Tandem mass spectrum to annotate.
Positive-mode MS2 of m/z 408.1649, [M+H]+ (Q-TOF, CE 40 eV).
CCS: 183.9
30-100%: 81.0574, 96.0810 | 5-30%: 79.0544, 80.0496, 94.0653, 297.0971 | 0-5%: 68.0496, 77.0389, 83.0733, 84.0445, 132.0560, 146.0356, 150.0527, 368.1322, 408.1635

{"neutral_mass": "407.1569", "precursor_ion": "C19H21F3N5O2+", "fragments": "297.0971 C13H12F3N4O+, 96.0810 C6H10N+, 94.0653 C6H8N+, 80.0496 C5H6N+, 79.0544 C6H7+", "formula": "C19H20F3N5O2", "rdbe": "11", "groups": "amide, tertiary amine, pyridine, pyrrolidine, trifluoromethyl, alkyne", "smiles": "C#CCCN(C)CC(=O)N1CCC(c2nc(-c3ccccn3)no2)(C(F)(F)F)C1"}
